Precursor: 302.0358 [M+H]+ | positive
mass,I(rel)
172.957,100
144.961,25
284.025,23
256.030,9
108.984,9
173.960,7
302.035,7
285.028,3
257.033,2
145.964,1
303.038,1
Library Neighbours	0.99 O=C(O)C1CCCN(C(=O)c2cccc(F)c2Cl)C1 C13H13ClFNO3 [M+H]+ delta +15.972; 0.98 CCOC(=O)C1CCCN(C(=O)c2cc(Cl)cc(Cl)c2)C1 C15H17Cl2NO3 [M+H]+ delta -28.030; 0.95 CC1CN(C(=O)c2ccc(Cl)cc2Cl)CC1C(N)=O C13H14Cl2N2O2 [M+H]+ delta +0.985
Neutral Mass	301.0272
Formula	C13H13Cl2NO3
Fragments	284.025 C13H12Cl2NO2+, 256.030 C12H12Cl2NO+, 172.957 C7H3Cl2O+, 144.961 C6H3Cl2+, 108.984 C6H2Cl+
Rdbe	7
Groups	carboxylic acid; amide; benzene ring; piperidine; aryl chloride
Smiles	O=C(O)C1CCCN(C(=O)c2c(Cl)cccc2Cl)C1
Instrument	Bruker timsTOF Pro 2
Collision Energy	20/40/60 eV combined
